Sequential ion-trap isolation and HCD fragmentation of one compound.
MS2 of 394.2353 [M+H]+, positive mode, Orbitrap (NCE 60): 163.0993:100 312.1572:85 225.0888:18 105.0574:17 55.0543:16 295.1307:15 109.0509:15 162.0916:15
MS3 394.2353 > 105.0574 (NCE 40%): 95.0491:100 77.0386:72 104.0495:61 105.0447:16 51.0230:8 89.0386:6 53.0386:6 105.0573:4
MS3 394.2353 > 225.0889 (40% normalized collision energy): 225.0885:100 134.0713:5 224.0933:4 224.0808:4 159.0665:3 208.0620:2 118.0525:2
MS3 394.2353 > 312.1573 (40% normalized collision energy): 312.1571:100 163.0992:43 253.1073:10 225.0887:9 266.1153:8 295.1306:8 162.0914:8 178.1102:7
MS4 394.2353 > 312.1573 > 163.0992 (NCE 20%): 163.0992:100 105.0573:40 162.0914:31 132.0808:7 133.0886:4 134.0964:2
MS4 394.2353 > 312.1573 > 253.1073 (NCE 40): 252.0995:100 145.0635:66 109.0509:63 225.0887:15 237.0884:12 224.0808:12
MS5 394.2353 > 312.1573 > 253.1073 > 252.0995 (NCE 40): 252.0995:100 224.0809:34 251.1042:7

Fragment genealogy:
C21H28N7O+ -(C14H21N6O)-> C7H7N+
C21H28N7O+ -(C10H19NO)-> C11H9N6+
C21H28N7O+ -(C6H10)-> C15H18N7O+ -(C5H5N6)-> C10H13NO+
From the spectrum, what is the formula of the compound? C21H27N7O. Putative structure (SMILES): c1nc2nc(Nc3ccc(N4CCOCC4)cc3)nc(NC3CCCCC3)c2[nH]1. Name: Reversine.
